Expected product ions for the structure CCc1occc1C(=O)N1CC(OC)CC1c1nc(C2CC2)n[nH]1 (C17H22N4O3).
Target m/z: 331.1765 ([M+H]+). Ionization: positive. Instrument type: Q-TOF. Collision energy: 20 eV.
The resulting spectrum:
(123.045 : 741) C7H7O2+, (136.088 : 138) C7H10N3+, (160.088 : 123) C9H10N3+, (196.098 : 165) C10H14NO3+, (207.125 : 38) C10H15N4O+, (209.141 : 39) C10H17N4O+
(235.120 : 215) C11H15N4O2+, (299.151 : 62) C16H19N4O2+, (331.177 : 1000) C17H23N4O3+
Collision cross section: 179.6
